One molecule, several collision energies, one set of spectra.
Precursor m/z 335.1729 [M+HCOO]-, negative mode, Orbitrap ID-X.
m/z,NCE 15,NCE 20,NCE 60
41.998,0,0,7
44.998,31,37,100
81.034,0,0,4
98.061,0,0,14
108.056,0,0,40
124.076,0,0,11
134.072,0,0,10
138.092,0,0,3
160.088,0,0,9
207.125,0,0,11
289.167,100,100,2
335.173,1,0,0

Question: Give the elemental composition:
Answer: C15H22N4O2
Question: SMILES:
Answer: Cc1nccc(NC2COCCC2NC(=O)C2CC2C)n1
